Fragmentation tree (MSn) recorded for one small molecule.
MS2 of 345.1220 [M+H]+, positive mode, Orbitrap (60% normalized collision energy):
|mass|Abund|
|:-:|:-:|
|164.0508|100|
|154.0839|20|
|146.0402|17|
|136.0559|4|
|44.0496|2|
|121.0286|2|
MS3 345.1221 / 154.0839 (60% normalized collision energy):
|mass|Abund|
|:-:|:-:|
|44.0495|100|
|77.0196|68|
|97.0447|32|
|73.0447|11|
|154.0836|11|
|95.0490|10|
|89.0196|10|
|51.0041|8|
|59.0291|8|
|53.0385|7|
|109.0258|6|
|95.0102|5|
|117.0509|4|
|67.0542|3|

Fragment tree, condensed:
C16H17F4N2O2+, minus C10H6FNO2 gives C6H11F3N+
{"formula": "C16H16F4N2O2", "smiles": "Fc1ccc2c(c1)C(CC(=O)N1CCCC(C(F)(F)F)C1)C(=O)N2"}
